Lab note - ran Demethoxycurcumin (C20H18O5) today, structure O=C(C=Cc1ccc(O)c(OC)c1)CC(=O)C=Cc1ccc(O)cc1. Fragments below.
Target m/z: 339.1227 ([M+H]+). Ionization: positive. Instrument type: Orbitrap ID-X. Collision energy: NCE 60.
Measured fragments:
147.044 : 100.0% C9H7O2+
145.029 : 83.9% C9H5O2+
119.049 : 83.8% C8H7O+
117.033 : 58.0% C8H5O+
91.054 : 34.0% C7H7+
149.060 : 20.3% C9H9O2+
177.055 : 17.2% C10H9O3+
195.081 : 15.6% C14H11O+
89.038 : 15.0% C7H5+
131.049 : 13.1% C9H7O+
223.076 : 8.8%
68.997 : 7.6% C3HO2+
107.049 : 6.0% C7H7O+
136.052 : 5.4% C8H8O2+
137.060 : 5.4% C8H9O2+
167.086 : 4.8%
